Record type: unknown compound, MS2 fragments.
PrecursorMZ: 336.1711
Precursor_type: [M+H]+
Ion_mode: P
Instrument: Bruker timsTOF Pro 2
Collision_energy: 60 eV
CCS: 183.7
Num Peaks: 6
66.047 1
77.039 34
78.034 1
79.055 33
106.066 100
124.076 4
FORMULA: C20H21N3O2
SMILES: CCc1ccnc(C(=O)N2CCC(Oc3cccc(C#N)c3)CC2)c1
NAME: 3-{[1-(4-ethylpyridine-2-carbonyl)piperidin-4-yl]oxy}benzonitrile
